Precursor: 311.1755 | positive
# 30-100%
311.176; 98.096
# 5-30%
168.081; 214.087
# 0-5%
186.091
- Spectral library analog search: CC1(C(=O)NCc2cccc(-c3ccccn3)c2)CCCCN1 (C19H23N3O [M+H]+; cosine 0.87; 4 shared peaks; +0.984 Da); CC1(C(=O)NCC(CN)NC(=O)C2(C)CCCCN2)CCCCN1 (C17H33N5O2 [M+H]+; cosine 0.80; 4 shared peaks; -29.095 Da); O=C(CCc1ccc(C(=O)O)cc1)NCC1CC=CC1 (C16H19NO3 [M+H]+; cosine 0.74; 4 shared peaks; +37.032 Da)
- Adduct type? [M+H]+
- Which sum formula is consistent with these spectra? C19H22N2O2
- Rings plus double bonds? 10
- Write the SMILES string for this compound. CC1CCC(O)CN1C(=O)c1nc2ccccc2cc1C1CC1
- MS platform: Orbitrap ID-X
- CE: NCE 20
